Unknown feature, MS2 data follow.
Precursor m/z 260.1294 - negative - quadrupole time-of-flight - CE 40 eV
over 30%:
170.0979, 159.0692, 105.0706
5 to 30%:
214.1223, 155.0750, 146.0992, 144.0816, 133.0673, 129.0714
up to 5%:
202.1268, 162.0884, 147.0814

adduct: [M-H]-
neutral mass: 261.1365
precursor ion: C15H18NO3-
fragments: 170.0979 C12H12N-; 159.0692 C10H9NO-; 105.0706 C8H9-
formula: C15H19NO3
rdbe: 7
groups: carboxylic acid, amide, benzene ring
smiles: CCc1ccc(C(=O)N(CC(=O)O)CC2CC2)cc1
